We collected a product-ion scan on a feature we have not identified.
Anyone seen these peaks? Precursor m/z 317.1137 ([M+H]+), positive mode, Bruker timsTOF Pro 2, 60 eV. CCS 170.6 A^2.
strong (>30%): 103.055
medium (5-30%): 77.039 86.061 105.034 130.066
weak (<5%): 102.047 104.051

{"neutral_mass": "316.1059", "formula": "C16H16N2O5", "rdbe": "10", "smiles": "C1(C(=O)O)CN(C(=O)Cc2coc(-c3ccccc3)n2)CCO1"}
